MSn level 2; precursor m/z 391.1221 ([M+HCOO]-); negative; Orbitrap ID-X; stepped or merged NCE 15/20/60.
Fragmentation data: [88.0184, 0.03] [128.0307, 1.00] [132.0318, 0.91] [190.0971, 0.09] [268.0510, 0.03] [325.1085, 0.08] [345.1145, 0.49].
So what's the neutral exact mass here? 346.1241. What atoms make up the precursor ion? C18H17F2N4O4-. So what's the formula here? C17H16F2N4O2. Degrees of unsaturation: 11. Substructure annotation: tertiary amine, urea, benzene ring, aryl fluoride. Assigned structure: CN(C)Cc1noc2ccc(NC(=O)Nc3c(F)cccc3F)cc12.
